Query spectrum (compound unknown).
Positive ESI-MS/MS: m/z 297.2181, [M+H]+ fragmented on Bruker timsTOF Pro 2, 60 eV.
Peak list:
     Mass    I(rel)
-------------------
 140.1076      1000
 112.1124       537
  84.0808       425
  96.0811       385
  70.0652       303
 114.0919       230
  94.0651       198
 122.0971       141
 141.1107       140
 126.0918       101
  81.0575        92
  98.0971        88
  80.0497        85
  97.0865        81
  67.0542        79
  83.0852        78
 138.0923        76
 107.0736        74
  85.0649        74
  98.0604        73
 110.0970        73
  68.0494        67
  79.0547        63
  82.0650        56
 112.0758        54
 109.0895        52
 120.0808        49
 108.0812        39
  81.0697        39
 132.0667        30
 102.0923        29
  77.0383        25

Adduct [M+H]+ -> M = 297.2181 - 1.0073 = 296.2108 Da
A 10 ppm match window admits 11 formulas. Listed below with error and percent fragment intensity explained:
C16H28N2O3 +2.8 ppm, 95%
C14H25FN6 -5.6 ppm, 62%
C10H29N6O2P +6.3 ppm, 41%
Flag: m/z 138.0923 has no C14H25FN6-derived formula; C16H28N2O3 gives C8H12NO+.
Taking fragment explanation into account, C16H28N2O3 ranks highest (+2.8 ppm; RDBE 4).
Annotated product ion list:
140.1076 C8H14NO+, loss of C8H15NO2
112.1124 C7H14N+, loss of C9H15NO3
96.0811 C6H10N+, loss of C10H19NO3
84.0808 C5H10N+, loss of C11H19NO3
70.0652 C4H8N+, loss of C12H21NO3; pyrrolinium (proline/pyrrolidine immonium)
Fragment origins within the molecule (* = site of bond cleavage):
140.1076 *CC1CN2CCCC2CO1
96.0811 *CC1CCCN1C*
70.0652 *C1CCCN1*
Match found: C16H28N2O3 / O=C(COC1CCCCC1)NCC1CN2CCCC2CO1
